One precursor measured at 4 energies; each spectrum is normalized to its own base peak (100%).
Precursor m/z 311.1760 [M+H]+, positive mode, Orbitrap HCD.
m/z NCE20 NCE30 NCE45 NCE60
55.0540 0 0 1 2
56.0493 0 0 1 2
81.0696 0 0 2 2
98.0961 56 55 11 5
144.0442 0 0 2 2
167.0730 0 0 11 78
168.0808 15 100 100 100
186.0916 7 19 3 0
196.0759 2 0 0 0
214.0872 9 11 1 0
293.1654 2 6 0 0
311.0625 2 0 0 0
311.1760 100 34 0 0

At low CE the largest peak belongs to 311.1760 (C19H23N2O2+); by high CE, 168.0808 (C12H10N+) is largest.
Fragments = 168.0808 C12H10N+; 167.0730 C12H9N+; 98.0961 C6H12N+
Formula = C19H22N2O2
Smiles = CC1CCC(O)CN1C(=O)c1nc2ccccc2cc1C1CC1
